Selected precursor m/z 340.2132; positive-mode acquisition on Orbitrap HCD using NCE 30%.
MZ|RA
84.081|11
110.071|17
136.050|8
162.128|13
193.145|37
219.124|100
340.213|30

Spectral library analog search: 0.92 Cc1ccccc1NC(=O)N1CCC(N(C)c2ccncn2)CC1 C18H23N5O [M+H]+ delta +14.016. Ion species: [M+H]+. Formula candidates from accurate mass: C19H25N5O (0.0 ppm), C19H33NS2 (+1.4 ppm), C16H26FN5O2 (-3.3 ppm), C14H25F4N5 (+3.9 ppm), C16H31F2NO2S (+4.6 ppm); 11 CHNOPSFCl formulas within 5 ppm. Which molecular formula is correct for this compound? C19H25N5O. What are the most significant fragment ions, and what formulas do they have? 219.124 C11H15N4O+; 193.145 C10H17N4+; 110.071 C5H8N3+. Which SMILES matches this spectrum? Cc1cc(NC2CCN(C(=O)Nc3ccc(C)c(C)c3)CC2)ncn1.
